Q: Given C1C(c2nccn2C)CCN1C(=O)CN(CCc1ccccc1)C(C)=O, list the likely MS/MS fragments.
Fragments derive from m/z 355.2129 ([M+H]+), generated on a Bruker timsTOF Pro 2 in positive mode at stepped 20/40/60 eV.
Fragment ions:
s (> 30 %): 105.070 [C8H9+]; 134.097 [C9H12N+]; 152.119 [C8H14N3+]; 176.108 [C11H14NO+]; 204.102 [C12H14NO2+]. m (5–30 %): 117.070 [C9H9+]; 123.092 [C7H11N2+]; 355.214 [C20H27N4O2+]. w (≤ 5 %): 77.039 [C6H5+]; 79.055 [C6H7+]; 83.061 [C4H7N2+]; 95.061 [C5H7N2+]; 103.055 [C8H7+].
